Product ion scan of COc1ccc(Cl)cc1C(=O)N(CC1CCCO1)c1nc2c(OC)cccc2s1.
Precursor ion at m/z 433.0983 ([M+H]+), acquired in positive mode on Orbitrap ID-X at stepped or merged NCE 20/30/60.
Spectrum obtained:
**Low** 105.0444 113.0149 125.9865 129.0099 139.0055
**Mid** 84.0804 355.1219 433.0976
**High** 169.0050
